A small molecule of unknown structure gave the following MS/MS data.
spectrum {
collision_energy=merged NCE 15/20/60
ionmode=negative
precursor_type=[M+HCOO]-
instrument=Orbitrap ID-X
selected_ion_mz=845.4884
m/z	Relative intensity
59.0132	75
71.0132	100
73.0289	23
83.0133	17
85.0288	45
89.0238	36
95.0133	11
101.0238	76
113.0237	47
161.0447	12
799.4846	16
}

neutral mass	800.4922
diagnostic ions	113.0237 = hexuronic-acid or hexose ring fragment; 59.0132 = acetate or sugar cross-ring ion
formula	C42H72O14
groups	alcohol, glycoside, steroid-type tetracycle
smiles	CC(CCC(OC1OC(CO)C(O)C(O)C1OC1OC(CO)C(O)C(O)C1O)C(C)(C)O)C1CCC2(C)C3CC=C4C(CCC(O)C4(C)C)C3(C)C(O)CC12C
name	Mogroside II-A
